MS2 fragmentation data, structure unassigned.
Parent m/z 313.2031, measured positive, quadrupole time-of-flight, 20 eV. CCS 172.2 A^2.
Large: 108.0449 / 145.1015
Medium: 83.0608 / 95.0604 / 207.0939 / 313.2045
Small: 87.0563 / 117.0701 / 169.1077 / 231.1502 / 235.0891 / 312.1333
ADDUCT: [M+H]+
FORMULA: C18H24N4O
SMILES: CN(Cc1cnn(C)c1)C(=O)NC1CCCCc2ccccc21
NAME: 3-methyl-3-[(1-methyl-1H-pyrazol-4-yl)methyl]-1-{6,7,8,9-tetrahydro-5H-benzo[7]annulen-5-yl}urea
